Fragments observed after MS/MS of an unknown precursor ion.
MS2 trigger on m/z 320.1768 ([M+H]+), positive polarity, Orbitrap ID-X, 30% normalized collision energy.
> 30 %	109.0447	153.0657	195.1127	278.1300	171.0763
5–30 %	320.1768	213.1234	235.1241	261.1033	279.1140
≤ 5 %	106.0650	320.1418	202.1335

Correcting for [M+H]+, the parent compound comes out at 320.1768 - 1.0073 = 319.1695 Da.
formula_candidates=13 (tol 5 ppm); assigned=C17H22FN3O2; error=-0.3 ppm; rdbe=8
Consistent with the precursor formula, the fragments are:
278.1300 C14H17FN3O2+, loss of propene (C3H6)
261.1033 C14H14FN2O2+, loss of C3H9N
195.1127 C10H15N2O2+, loss of C7H8FN
153.0657 C7H9N2O2+, loss of C10H14FN
109.0447 C7H6F+, loss of C10H17N3O2; fluorobenzyl
106.0650 C7H8N+, loss of C10H15FN2O2
Q: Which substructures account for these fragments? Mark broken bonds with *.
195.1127 *C(=O)c1cn(CCC)nc1OCCC
109.0447 *Cc1ccc(F)cc1
106.0650 *NCc1ccc(*)cc1
The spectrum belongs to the C17H22FN3O2 compound C(=O)(NCc1ccc(F)cc1)c1cn(CCC)nc1OCCC.
